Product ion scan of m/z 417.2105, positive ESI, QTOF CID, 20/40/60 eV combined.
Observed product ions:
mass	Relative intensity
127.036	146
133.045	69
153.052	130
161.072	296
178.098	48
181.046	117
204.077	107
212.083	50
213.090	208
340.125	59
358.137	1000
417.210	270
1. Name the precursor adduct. [M+H]+
2. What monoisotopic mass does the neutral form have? 416.2024
3. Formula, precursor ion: C22H27F2N4O2+
4. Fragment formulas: 358.137 C19H18F2N3O2+; 204.077 C10H10N3O2+; 181.046 C10H7F2O+; 153.052 C9H7F2+; 127.036 C7H5F2+
5. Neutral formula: C22H26F2N4O2
6. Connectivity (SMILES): CC(C)NC(=O)c1cnn2c1CC(CNC(=O)C1CC1c1c(F)cccc1F)CC2
